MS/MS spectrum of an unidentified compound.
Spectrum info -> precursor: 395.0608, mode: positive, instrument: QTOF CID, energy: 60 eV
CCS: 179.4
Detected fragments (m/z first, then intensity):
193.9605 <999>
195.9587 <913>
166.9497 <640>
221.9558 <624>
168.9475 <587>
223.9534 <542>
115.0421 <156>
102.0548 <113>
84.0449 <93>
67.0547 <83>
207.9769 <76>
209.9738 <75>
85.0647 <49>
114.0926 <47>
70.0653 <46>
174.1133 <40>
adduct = [M+H]+
formula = C17H19BrN2O4
smiles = O=C(O)CCN(C(=O)c1[nH]c2ccccc2c1Br)C1CCOCC1
